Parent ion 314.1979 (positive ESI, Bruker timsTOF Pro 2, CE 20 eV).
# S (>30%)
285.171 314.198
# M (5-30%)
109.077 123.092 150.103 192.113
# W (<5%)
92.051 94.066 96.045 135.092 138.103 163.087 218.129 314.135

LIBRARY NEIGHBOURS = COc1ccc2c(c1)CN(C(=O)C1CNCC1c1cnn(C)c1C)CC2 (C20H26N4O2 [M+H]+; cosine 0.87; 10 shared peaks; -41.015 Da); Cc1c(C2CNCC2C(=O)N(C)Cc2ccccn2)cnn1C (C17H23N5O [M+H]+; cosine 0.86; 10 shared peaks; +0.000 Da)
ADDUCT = [M+H]+
CANDIDATE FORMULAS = C17H23N5O (+1.2 ppm), C12H23F4N5 (+5.3 ppm), C14H29F2NO2S (+6.1 ppm), C13H29ClFN3O2 (-8.3 ppm); 18 CHNOPSFCl formulas within 10 ppm
FORMULA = C17H23N5O
PRECURSOR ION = C17H24N5O+
FRAGMENTS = 285.171 C16H21N4O+; 192.113 C10H14N3O+; 150.103 C8H12N3+; 123.092 C7H11N2+; 109.077 C6H9N2+
SMILES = Cc1c(C2CNCC2C(=O)N(C)Cc2cccnc2)cnn1C
